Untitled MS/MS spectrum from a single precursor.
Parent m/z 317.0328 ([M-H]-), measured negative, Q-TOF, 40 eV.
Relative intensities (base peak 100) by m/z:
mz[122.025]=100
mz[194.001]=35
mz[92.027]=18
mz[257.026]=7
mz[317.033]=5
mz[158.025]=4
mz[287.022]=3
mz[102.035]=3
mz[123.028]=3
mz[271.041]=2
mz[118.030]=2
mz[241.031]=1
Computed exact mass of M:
318.0407
Elemental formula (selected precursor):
C15H10ClN2O4-
What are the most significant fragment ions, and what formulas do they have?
287.022 C14H8ClN2O3-, 257.026 C14H8ClNO2-, 194.001 C9H5ClNO2-, 158.025 C9H4NO2-, 122.025 C6H4NO2-
Deduce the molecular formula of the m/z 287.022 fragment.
C14H8ClN2O3-
Which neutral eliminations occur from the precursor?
CH2O (formaldehyde) to 287.022
Molecular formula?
C15H11ClN2O4
Sum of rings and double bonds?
11
Moieties:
amide; nitro; benzene ring; aryl chloride
Proposed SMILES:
O=C(Nc1cc(Cl)cc2c1OCC2)c1ccc([N+](=O)[O-])cc1
